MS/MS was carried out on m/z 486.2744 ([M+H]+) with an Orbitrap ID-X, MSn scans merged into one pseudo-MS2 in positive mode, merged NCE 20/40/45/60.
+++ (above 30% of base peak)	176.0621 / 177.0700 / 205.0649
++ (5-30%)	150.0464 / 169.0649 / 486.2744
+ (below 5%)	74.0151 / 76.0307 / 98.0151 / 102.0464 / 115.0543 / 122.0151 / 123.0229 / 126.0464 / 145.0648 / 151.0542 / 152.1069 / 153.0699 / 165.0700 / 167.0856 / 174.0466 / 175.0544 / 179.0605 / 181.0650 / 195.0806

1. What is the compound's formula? C30H35N3O3
2. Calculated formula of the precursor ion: C30H36N3O3+
3. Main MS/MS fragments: 205.0649 C15H9O+, 177.0700 C14H9+, 176.0621 C14H8+
4. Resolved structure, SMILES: C1CN(C(=O)C2CCCN(C3CCN(C(=O)c4c5ccccc5cc5ccccc45)CC3)C2)CCO1
